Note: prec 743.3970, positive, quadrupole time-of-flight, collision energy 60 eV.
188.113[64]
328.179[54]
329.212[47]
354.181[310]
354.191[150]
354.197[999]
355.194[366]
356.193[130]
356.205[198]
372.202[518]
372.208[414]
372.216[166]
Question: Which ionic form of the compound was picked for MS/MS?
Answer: [2M+H]+
Question: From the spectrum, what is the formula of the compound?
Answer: C19H25N5O3
Question: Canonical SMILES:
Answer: CC(O)C(NC(=O)C1CC1)c1nc(-c2ccnc(N3CCCCC3)c2)no1
Question: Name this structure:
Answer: N-(2-hydroxy-1-{3-[2-(piperidin-1-yl)pyridin-4-yl]-1,2,4-oxadiazol-5-yl}propyl)cyclopropanecarboxamide
